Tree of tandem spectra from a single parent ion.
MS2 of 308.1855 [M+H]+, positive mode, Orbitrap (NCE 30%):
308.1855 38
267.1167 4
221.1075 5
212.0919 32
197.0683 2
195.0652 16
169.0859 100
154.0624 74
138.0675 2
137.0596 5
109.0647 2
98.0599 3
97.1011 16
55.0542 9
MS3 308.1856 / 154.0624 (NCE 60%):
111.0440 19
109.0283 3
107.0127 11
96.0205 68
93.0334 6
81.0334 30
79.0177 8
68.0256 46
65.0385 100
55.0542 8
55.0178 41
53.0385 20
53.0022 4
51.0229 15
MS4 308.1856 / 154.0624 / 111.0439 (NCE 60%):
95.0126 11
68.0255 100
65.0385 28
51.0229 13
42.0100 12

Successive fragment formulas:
C17H26NO4+, minus C9H16NO gives C8H10O3+, minus C2H3O gives C6H7O2+
1. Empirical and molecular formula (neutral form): C17H25NO4
2. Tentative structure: COc1cc(C(=O)NC2CCC(C)CC2)cc(OC)c1OC
